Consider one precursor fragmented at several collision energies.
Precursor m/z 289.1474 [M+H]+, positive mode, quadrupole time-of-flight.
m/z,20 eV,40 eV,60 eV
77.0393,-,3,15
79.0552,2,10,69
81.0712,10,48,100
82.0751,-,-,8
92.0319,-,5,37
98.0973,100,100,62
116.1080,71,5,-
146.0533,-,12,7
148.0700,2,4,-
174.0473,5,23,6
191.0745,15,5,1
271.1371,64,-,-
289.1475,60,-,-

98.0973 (C6H12N+) rules the low-energy spectrum, and 81.0712 (C6H9+) rules the high-energy one.
fragments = 271.1371 C12H17F2N4O+, 191.0745 C6H9F2N4O+, 174.0473 C6H6F2N3O+, 146.0533 C5H6F2N3+, 116.1080 C6H14NO+, 98.0973 C6H12N+, 81.0712 C6H9+
formula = C12H18F2N4O2
smiles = O=C(Nc1cnn(CC(F)F)c1)NC1CCCCC1O
